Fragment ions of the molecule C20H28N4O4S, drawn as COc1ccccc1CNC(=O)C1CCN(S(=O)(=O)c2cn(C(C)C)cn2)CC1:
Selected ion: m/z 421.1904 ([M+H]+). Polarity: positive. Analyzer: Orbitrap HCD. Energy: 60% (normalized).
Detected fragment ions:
65.0382 6 C5H5+
67.0538 3 C5H7+
70.0647 3 C4H8N+
82.0647 6 C5H8N+
83.0726 2 C5H9N+
91.0538 100 C7H7+
93.0695 32 C7H9+
107.0487 4 C7H7O+
109.0644 25 C7H9O+
110.0595 2 C6H8NO+
119.0600 17 C7H7N2+
121.0644 97 C8H9O+
141.0477 4
149.0012 4
157.0426 3 C6H9N2OS+
160.0171 5 C4H6N3O2S+
191.0484 24 C6H11N2O3S+
202.0644 14 C7H12N3O2S+
256.1119 3
